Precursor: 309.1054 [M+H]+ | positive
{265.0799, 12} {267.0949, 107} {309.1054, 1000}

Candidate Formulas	C18H16N2OS (-0.7 ppm), C10H18ClFN6S (-1.6 ppm), C13H16F4N2S (+3.5 ppm), C11H13FN8S (+4.3 ppm), C12H18ClF5O (+4.8 ppm); 26 CHNOPSFCl formulas within 5 ppm
Formula	C18H16N2OS
Smiles	CC(=O)CSc1nc2c(c(-c3ccccc3)c1C#N)CCC2
Name	2-[(2-oxopropyl)sulfanyl]-4-phenyl-6,7-dihydro-5H-cyclopenta[b]pyridine-3-carbonitrile
Instrument	Orbitrap ID-X
Collision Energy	NCE 20
